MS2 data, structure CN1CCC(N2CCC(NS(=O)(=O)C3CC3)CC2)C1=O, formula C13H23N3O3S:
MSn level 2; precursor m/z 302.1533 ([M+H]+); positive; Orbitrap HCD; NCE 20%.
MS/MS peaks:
302.1532		100 <C13H24N3O3S+>
181.1334		47 <C10H17N2O+>
127.0865		14 <C6H11N2O+>
231.1161		8 <C10H19N2O2S+>
110.0963		4 <C7H12N+>
